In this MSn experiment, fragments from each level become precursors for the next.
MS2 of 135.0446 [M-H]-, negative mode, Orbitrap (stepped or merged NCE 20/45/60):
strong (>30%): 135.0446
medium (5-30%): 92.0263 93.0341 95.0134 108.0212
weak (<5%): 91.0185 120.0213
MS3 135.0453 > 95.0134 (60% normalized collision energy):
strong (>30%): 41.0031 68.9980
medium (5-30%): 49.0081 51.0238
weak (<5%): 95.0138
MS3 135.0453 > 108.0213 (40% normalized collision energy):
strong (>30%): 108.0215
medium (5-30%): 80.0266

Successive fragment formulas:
C8H7O2- -(C3H4)-> C5H3O2-
C8H7O2- -(C2H3)-> C6H4O2-
Question: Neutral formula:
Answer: C8H8O2
Question: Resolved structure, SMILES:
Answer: CC(=O)c1ccc(O)cc1
Question: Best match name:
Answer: 4'-Hydroxyacetophenone
